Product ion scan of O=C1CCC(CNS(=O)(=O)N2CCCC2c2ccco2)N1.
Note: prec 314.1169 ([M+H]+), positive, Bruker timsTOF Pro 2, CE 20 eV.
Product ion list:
<mz_values>115.087 138.092 121.066 200.038 177.033 136.076 107.049 98.060 70.066 314.116 93.070 95.049</mz_values>
<intensity_values>100.0 41.6 33.9 29.2 26.7 15.9 14.3 11.3 7.7 4.7 4.2 2.7</intensity_values>
CCS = 162.5
